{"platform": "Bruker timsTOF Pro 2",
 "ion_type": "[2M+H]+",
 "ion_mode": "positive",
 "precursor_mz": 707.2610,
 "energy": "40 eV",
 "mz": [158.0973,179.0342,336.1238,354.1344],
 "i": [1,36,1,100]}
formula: C20H19NO5
smiles: O=C(O)COc1ccc(C(=O)N2CCC3(C2)OCc2ccccc23)cc1
